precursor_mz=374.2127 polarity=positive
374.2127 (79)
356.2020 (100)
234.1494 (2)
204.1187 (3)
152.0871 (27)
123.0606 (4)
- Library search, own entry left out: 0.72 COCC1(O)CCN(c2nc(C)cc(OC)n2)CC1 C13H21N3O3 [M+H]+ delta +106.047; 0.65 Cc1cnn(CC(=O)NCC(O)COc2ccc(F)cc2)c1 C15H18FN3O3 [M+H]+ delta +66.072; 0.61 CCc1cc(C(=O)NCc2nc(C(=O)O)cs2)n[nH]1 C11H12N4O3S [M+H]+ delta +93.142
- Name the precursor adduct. [M+H]+
- What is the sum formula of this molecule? C22H28FNO3
- Identify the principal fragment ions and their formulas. 356.2020 C22H27FNO2+; 204.1187 C13H15FN+; 152.0871 C9H11FN+; 123.0606 C8H8F+
- Chemical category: Benzenoids > Benzene and substituted derivatives > Methoxybenzenes
- What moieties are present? alcohol, methoxy, tertiary amine, benzene ring, piperidine, aryl fluoride
- Inferred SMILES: COc1cccc(C(O)C2CCN(CCc3ccc(F)cc3)CC2)c1OC
- Give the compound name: Volinanserin
- Which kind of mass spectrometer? Orbitrap ID-X
- Which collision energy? NCE 20
